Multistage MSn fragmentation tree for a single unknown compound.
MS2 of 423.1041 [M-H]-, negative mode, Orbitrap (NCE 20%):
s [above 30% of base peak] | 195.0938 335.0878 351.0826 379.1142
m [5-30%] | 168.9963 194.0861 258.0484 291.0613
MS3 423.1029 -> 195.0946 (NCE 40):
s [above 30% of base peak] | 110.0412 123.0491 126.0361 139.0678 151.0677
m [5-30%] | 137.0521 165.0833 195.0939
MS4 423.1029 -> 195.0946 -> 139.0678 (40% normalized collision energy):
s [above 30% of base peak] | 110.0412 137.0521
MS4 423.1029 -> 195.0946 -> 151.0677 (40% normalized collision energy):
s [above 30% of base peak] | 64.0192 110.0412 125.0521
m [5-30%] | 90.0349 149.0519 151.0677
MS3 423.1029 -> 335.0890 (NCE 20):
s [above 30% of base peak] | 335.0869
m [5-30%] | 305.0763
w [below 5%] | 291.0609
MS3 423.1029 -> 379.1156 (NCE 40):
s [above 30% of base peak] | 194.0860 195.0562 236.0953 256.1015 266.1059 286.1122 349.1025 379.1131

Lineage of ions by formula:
C19H20FN2O6S- -(C9H8O5S)-> C10H12FN2O- -(C3H4O)-> C7H8FN2-
C19H20FN2O6S- -(C9H8O5S)-> C10H12FN2O- -(C2H4O)-> C8H8FN2-
C19H20FN2O6S- -(C3H4O3)-> C16H16FN2O3S-
C19H20FN2O6S- -(CO2)-> C18H20FN2O4S-
formula: C19H21FN2O6S
smiles: CCOc1ccc(S(=O)(=O)Nc2cc(F)cc(N3CCOCC3)c2)cc1C(=O)O
